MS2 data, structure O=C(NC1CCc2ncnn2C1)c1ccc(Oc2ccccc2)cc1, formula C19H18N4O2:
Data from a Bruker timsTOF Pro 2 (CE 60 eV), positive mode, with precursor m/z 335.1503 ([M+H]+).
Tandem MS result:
>30%: 115.055 141.070 197.060
5-30%: 78.034 96.056 122.072 169.065 196.076
<5%: 77.039 82.040 83.048 95.061 107.049 110.072 120.056 121.029 168.057
